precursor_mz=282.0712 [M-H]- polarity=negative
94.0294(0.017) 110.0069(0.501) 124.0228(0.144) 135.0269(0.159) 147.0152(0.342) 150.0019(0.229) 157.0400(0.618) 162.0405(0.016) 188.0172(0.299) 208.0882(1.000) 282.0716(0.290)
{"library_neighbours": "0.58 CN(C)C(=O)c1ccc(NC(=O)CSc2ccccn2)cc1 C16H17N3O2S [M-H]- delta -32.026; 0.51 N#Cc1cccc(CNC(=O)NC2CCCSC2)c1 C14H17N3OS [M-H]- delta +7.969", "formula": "C15H13N3OS", "smiles": "N#CCc1ccc(NC(=O)CSc2ccccn2)cc1", "instrument": "Bruker timsTOF Pro 2", "collision_energy": "20 eV", "ccs": "170.7"}
